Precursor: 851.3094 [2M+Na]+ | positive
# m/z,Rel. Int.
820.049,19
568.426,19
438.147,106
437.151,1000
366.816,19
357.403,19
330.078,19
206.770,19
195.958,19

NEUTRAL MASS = 414.1613
FORMULA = C22H26N2O4S
INSTRUMENT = Bruker timsTOF Pro 2
COLLISION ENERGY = 40 eV
CCS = 278.1
